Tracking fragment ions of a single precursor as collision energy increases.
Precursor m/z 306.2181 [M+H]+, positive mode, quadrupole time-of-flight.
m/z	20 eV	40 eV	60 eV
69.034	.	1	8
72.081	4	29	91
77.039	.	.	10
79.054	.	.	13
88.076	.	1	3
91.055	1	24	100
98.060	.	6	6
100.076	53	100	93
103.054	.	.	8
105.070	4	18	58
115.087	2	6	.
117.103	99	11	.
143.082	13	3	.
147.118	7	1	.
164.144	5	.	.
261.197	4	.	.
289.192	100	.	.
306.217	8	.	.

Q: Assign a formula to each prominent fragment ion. 289.192 C17H25N2O2+; 143.082 C6H11N2O2+; 117.103 C5H13N2O+; 105.070 C8H9+; 100.076 C5H10NO+; 79.054 C6H7+; 77.039 C6H5+; 72.081 C4H10N+. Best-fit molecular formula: C17H27N3O2. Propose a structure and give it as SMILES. CC(NC(=O)NCC(C)(C)C(N)=O)C(C)(C)c1ccccc1.
